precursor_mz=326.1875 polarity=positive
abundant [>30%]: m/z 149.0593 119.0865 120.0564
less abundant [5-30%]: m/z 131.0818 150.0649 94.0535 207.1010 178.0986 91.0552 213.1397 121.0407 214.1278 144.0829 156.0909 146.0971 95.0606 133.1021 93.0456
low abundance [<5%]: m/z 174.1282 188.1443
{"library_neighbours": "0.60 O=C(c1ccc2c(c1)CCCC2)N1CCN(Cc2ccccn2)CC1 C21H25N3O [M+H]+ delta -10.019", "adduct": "[M+H]+", "candidate_formulas": "C10H25FN7O2P (+3.3 ppm), C19H23N3O2 (+3.7 ppm), C14H29FNO4P (-4.9 ppm), C16H27ClF3N (+5.6 ppm), C16H27N3O2S (-6.7 ppm); 26 CHNOPSFCl formulas within 10 ppm", "formula": "C19H23N3O2", "smiles": "Cc1ccc(C)c(C2CN(C(=O)c3ccc(C)nn3)C(C)CO2)c1", "instrument": "Bruker timsTOF Pro 2", "collision_energy": "40 eV", "ccs": "172.5"}
